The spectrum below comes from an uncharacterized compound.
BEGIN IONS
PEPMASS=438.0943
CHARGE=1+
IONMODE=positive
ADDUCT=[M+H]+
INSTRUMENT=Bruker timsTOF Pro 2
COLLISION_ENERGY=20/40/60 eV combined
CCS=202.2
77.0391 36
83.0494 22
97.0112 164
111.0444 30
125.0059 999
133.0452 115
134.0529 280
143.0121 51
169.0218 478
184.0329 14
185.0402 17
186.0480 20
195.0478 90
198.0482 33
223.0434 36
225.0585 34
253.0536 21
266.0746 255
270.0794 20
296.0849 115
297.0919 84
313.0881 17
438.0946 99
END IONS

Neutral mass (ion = [M+H]+): 438.0943 - 1.0073 = 437.0870 Da.
Mass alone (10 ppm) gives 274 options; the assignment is C21H21ClFNO4S, error +1.5 ppm, RDBE 11.
Assign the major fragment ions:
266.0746 C14H14ClFNO+, loss of C7H8O3S
169.0218 C9H7ClF+, loss of C12H15NO4S
134.0529 C9H7F+, loss of C12H15ClNO4S
133.0452 C9H6F+, loss of C12H16ClNO4S
125.0059 C6H5OS+, loss of C15H17ClFNO3
Fragments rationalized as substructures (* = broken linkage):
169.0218 *C1CC1c1ccc(Cl)c(F)c1
134.0529 *c1ccc(C2CC2*)cc1F
133.0452 *c1ccc(C2CC2*)cc1F
Here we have 4-(benzenesulfonyl)-N-[(1R,2S)-2-(4-chloro-3-fluorophenyl)cyclopropyl]oxane-4-carboxamide, C21H21ClFNO4S, whose SMILES is C1COCCC1(C(=O)NC1CC1c1ccc(Cl)c(F)c1)S(=O)(=O)c1ccccc1.
